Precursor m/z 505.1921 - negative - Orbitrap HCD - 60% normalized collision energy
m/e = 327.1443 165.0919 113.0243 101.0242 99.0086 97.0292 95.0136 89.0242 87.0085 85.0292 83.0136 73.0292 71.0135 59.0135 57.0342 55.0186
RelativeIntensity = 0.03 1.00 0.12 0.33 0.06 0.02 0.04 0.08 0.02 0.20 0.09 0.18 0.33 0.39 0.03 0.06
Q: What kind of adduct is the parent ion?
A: [M+HCOO]-
Q: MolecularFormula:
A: C21H32O11
Q: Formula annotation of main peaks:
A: 165.0919 C10H13O2-, 101.0242 C4H5O3-, 85.0292 C4H5O2-, 71.0135 C3H3O2-, 59.0135 C2H3O2-
Q: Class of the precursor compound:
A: Fatty acyl glycosides
Q: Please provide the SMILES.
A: CC(CCc1ccc(O)cc1)OC1OC(COC2OCC(O)(CO)C2O)C(O)C(O)C1O
